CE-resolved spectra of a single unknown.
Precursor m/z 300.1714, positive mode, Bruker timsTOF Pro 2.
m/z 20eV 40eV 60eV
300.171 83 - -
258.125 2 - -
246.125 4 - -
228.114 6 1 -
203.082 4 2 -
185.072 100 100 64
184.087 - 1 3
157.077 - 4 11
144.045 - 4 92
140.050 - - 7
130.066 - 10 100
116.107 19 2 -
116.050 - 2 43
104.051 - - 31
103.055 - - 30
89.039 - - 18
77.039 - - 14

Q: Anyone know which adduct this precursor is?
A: [M+H]+
Q: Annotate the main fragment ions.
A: 185.072 C11H9N2O+; 157.077 C10H9N2+; 116.107 C6H14NO+; 104.051 C7H6N+; 77.039 C6H5+
Q: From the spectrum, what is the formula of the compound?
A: C17H21N3O2
Q: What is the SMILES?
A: Cc1[nH]c(-c2ccccc2)nc1C(=O)N1CCOCCC1C
